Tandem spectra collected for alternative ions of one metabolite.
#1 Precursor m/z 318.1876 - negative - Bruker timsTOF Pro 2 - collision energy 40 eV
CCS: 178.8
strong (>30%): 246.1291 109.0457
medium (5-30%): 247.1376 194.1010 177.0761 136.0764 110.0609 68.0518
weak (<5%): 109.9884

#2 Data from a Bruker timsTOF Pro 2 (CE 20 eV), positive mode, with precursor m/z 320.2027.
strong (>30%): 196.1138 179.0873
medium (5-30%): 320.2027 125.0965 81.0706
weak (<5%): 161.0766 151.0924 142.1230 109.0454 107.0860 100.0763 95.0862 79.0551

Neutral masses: 319.1949 from 318.1876 as [M-H]-; 319.1954 from 320.2027 as [M+H]+.
Q: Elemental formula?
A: C19H26FNO2
Q: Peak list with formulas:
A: from the [M+H]+ precursor, 196.1138 C11H15FNO+, 179.0873 C11H12FO+, 142.1230 C8H16NO+, 125.0965 C8H13O+, 81.0706 C6H9+
Q: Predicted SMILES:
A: C=CCC1(NC(=O)CC(C)Cc2cccc(F)c2)CCOCC1
